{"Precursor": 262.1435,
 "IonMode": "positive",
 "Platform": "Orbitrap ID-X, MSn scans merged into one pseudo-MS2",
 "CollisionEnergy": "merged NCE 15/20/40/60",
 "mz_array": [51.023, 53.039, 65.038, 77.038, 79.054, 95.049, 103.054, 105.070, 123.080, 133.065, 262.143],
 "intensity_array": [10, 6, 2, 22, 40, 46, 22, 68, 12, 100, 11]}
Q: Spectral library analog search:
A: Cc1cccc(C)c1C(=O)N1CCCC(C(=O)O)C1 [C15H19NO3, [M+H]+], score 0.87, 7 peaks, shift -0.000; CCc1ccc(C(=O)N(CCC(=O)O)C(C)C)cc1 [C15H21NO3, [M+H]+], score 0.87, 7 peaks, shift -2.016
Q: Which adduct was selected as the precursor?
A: [M+H]+
Q: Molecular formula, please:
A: C15H19NO3
Q: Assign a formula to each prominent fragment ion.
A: 133.065 C9H9O+; 105.070 C8H9+; 95.049 C6H7O+
Q: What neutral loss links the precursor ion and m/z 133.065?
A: C6H11NO2
Q: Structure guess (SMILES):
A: Cc1cccc(C(=O)N2CCCCC2C(=O)O)c1C
Q: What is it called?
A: 1-(2,3-DIMETHYLBENZOYL)PIPERIDINE-2-CARBOXYLIC ACID
